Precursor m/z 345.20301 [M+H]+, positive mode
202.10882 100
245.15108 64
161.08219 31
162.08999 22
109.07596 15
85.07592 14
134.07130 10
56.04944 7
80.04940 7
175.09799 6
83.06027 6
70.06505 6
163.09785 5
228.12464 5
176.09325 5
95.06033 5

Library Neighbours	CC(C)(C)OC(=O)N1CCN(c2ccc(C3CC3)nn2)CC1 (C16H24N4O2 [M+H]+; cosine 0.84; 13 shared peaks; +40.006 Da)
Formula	C17H24N6O2
Fragments	245.15108 C12H17N6+, 202.10882 C10H12N5+, 162.08999 C8H10N4+, 161.08219 C8H9N4+, 134.07130 C7H8N3+, 109.07596 C6H9N2+, 85.07592 C4H9N2+, 56.04944 C3H6N+
Groups	carbamate, piperazine, pyrazole
Smiles	Cn1cc(-c2cncc(N3CCN(C(=O)OC(C)(C)C)CC3)n2)cn1
Instrument	Orbitrap ID-X
Collision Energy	60% (normalized)
